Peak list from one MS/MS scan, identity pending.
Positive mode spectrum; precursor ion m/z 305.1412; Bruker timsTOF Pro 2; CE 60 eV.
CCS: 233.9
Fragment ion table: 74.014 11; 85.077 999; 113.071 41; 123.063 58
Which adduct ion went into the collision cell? [M+H]+. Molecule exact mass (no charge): 304.1336. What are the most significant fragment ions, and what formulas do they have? 113.071 C5H9N2O+; 85.077 C4H9N2+. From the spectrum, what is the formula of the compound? C15H17FN4O2. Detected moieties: lactam; tertiary amine; benzene ring; piperazine; aryl fluoride. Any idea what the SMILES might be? Cc1cc(F)ccc1Cc1noc(CN2CCNC(=O)C2)n1.
